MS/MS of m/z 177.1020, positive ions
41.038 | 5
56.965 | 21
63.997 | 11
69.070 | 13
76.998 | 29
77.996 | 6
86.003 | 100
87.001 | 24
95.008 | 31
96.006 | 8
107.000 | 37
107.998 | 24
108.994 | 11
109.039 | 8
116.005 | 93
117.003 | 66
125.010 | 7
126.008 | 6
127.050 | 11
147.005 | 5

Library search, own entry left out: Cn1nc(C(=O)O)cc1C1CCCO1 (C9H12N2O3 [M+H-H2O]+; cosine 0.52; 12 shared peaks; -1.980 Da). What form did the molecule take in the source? [M+H-H2O]+. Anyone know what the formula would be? C10H14N2O2. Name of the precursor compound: 1-(1-cyclopropylethyl)-5-methyl-1H-pyrazole-3-carboxylic acid. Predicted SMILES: Cc1cc(C(=O)O)nn1C(C)C1CC1. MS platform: Orbitrap ID-X. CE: stepped or merged NCE 20/30/60.
